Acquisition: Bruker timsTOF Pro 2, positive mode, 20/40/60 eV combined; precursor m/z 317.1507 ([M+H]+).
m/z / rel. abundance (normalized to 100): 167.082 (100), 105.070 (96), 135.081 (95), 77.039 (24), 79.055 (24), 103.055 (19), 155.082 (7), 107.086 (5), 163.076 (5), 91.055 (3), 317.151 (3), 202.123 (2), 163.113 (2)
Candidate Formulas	C15H25FN2S2 (-2.8 ppm), C17H20N2O4 (+3.5 ppm), C10H25FN4O2S2 (+9.9 ppm); 46 CHNOPSFCl formulas within 10 ppm
Formula	C17H20N2O4
Precursor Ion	C17H21N2O4+
Fragments	167.082 C8H11N2O2+; 155.082 C7H11N2O2+; 135.081 C9H11O+; 107.086 C8H11+; 105.070 C8H9+; 103.055 C8H7+; 79.055 C6H7+; 77.039 C6H5+
Smiles	Cc1ccc(C)c(OCC(=O)N(C2CC2)C2CC(=O)NC2=O)c1
